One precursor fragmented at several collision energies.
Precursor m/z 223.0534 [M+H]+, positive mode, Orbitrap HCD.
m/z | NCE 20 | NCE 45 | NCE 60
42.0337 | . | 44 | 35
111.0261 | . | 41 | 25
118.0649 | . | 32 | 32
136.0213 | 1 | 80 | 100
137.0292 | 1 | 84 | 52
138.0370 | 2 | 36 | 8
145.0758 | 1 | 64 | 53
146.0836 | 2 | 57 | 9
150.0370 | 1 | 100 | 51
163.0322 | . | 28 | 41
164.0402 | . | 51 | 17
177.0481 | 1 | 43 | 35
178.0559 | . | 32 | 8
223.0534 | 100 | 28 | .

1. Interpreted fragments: 178.0559 C9H10N2S+, 177.0481 C9H9N2S+, 164.0402 C8H8N2S+, 163.0322 C8H7N2S+
2. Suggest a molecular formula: C10H10N2O2S
3. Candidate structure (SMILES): c1(C)cc(C(=O)O)sc1-c1cnn(C)c1
